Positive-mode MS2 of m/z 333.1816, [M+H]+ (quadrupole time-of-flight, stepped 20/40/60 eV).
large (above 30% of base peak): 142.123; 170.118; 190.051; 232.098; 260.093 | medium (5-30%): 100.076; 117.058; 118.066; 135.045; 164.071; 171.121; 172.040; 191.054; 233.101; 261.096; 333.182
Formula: C18H24N2O4
Smiles: CCN(CC)C(=O)CCCC(=O)N1Cc2ccc(C(=O)O)cc2C1
